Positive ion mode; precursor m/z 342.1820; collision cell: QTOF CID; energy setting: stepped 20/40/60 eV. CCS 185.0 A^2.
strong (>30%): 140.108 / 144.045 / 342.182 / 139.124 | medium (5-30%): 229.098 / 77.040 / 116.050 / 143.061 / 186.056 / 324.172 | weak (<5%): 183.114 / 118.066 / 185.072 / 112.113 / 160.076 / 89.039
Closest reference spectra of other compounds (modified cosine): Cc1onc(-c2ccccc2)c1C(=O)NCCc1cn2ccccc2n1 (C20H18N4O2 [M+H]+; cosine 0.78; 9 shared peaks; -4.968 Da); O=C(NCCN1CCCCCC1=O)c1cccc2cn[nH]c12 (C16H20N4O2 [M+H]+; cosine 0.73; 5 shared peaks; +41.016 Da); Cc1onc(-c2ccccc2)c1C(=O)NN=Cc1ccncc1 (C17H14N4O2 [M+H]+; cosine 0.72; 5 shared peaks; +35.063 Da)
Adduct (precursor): [M+H]+
Write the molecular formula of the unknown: C19H23N3O3
SMILES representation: Cc1onc(-c2ccccc2)c1C(=O)NCCN1CCCCCC1=O
